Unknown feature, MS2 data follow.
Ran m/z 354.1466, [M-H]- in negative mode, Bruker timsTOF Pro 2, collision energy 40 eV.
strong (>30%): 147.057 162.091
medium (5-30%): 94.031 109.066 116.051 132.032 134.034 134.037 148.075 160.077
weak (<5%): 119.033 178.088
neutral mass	355.1532
precursor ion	C19H20N3O4-
fragments	147.057 C8H7N2O-; 134.037 C6H4N3O-; 116.051 C8H6N-
formula	C19H21N3O4
smiles	C#CC(NC(=O)Cc1nnc(-c2ccccc2OC)o1)C1CCOCC1
